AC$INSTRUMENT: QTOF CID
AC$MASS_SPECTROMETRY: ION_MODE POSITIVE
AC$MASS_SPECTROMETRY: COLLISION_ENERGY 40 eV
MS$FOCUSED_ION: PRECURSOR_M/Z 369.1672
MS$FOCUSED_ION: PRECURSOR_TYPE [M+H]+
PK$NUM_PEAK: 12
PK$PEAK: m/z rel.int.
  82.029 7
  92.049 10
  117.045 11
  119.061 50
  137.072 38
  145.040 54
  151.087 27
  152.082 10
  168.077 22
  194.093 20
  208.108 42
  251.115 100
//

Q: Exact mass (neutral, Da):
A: 368.1597
Q: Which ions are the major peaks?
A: 251.115 C11H15N4O3+; 208.108 C10H14N3O2+; 194.093 C9H12N3O2+; 168.077 C7H10N3O2+; 152.082 C7H10N3O+; 145.040 C8H5N2O+; 119.061 C7H7N2+; 117.045 C7H5N2+
Q: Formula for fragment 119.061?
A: C7H7N2+
Q: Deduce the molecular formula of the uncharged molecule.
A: C18H20N6O3
Q: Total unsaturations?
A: 12
Q: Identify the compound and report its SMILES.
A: Cn1c(N2CCC(NC(=O)c3ncc4ccccn34)C2)cc(=O)n(C)c1=O
